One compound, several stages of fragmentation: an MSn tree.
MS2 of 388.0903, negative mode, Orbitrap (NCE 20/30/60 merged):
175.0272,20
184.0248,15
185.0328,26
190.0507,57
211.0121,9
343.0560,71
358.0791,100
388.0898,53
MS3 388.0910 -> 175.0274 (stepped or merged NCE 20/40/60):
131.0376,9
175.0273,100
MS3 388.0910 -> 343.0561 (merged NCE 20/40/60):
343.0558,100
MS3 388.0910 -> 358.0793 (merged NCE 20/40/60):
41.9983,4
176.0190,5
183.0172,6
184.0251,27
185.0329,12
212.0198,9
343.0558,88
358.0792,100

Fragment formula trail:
C19H13F3N3O3- -(CH2O)-> C18H11F3N3O2-
Q: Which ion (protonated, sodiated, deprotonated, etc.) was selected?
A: [M-H]-
Q: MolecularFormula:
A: C19H14F3N3O3
Q: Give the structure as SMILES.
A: CN1C(=O)N(c2ccc(C#N)c(C(F)(F)F)c2)C(=O)C1(CO)c1ccccc1
